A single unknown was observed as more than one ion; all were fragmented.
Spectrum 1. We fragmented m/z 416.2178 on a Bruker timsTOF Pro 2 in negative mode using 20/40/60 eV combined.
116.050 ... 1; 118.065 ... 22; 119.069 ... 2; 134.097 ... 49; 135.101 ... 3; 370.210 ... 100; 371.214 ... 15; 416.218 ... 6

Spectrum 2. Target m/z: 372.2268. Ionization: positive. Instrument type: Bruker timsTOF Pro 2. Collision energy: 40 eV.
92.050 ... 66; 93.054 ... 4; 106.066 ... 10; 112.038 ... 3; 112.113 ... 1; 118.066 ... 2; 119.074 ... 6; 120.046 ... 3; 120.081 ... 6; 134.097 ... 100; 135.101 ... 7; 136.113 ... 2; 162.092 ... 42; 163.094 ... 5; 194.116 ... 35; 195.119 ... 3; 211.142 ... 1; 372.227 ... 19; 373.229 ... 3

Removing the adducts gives 371.2196 from 416.2178 as [M+HCOO]-; 371.2195 from 372.2268 as [M+H]+.
1. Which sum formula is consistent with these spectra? C19H28F3N3O
2. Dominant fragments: from the [M+H]+ precursor, 194.116 C9H15F3N+, 162.092 C10H12NO+, 120.081 C8H10N+, 120.046 C7H6NO+
3. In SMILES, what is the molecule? CC(C)C(C(=O)NCCC1CCN(CC(F)(F)F)CC1)c1cccnc1
